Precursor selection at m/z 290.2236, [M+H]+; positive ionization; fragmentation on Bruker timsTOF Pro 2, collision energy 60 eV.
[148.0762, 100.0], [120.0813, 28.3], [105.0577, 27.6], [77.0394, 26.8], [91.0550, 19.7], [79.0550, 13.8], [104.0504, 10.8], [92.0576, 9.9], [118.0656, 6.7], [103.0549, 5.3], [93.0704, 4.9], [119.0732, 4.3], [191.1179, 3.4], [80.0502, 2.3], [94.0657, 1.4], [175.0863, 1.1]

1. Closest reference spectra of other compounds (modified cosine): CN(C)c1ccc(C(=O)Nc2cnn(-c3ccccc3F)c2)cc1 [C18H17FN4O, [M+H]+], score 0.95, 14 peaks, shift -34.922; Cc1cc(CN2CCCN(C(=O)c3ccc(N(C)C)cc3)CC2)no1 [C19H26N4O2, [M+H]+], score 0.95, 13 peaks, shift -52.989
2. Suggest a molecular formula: C17H27N3O
3. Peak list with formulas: 148.0762 C9H10NO+; 120.0813 C8H10N+; 105.0577 C7H7N+; 91.0550 C7H7+; 77.0394 C6H5+
4. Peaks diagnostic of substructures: 77.0394 = phenyl
5. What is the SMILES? CC1CCN(CCNC(=O)c2ccc(N(C)C)cc2)CC1
6. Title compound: 4-(dimethylamino)-N-[2-(4-methylpiperidin-1-yl)ethyl]benzamide
